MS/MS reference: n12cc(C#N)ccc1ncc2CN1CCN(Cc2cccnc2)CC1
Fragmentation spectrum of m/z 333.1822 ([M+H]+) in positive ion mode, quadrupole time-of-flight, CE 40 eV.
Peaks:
strong (>30%): 94.066 144.056 147.092 156.056 190.134
medium (5-30%): 92.050 93.057 98.084
